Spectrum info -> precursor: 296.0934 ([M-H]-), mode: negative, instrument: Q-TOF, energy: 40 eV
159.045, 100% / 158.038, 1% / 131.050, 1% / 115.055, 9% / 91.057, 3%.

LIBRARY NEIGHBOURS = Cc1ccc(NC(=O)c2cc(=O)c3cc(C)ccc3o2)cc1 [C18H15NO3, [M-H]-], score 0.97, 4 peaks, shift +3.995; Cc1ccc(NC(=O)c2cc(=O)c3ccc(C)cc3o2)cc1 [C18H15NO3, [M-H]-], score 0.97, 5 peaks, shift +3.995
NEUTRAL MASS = 297.1001
FORMULA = C17H15NO4
SMILES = Cc1ccc2oc(C(=O)NC(C)c3ccco3)cc(=O)c2c1
NAME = N-[1-(furan-2-yl)ethyl]-6-methyl-4-oxo-4H-chromene-2-carboxamide
